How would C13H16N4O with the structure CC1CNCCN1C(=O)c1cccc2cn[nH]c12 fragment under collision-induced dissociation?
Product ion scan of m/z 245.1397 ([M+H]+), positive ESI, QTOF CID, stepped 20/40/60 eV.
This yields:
> 30 %: 90.0343 145.0404
5–30 %: 117.0453 245.1404
